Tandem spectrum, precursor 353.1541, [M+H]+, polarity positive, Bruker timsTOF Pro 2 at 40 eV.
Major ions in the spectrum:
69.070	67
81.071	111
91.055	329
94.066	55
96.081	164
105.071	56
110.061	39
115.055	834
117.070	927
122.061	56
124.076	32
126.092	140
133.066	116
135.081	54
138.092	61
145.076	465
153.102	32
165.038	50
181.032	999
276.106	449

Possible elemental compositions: C16H29ClO4S (-1.9 ppm), C14H23ClF2N4O2 (-2.7 ppm), C17H24N2O4S (+3.3 ppm); 67 CHNOPSFCl formulas within 10 ppm
What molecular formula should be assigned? C17H24N2O4S
Peak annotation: 276.106 C15H18NO2S+, 181.032 C9H9O2S+, 126.092 C7H12NO+, 117.070 C9H9+, 115.055 C9H7+, 96.081 C6H10N+, 91.055 C7H7+, 81.071 C6H9+
Any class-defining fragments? 91.055 = benzyl/tropylium
Rings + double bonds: 7
Best-matching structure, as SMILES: CNC(=O)CC1(O)CCCN(S(=O)(=O)c2ccc(C3CC3)cc2)C1
